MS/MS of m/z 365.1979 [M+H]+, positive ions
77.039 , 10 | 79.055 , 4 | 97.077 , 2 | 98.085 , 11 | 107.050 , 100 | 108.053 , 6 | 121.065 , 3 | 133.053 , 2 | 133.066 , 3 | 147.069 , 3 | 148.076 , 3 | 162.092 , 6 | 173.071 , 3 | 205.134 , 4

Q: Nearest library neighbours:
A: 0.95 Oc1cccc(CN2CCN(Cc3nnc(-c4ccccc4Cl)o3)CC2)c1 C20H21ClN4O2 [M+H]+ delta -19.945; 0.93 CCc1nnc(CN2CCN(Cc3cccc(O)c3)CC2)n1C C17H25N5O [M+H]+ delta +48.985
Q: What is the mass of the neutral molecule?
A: 364.1899
Q: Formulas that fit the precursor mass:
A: C15H29ClF4N2O (+0.5 ppm), C21H24N4O2 (+1.9 ppm), C14H21FN10O (+6.2 ppm), C21H29FO2S (+9.3 ppm); 50 CHNOPSFCl formulas within 10 ppm
Q: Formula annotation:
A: C21H24N4O2
Q: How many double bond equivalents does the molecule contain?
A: 12
Q: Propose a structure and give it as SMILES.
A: c1cc(O)cc(CN2CCN(CCc3nc4ccccc4c(=O)[nH]3)CC2)c1
Q: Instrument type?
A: Bruker timsTOF Pro 2
Q: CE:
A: 60 eV
Q: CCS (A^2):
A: 193.7
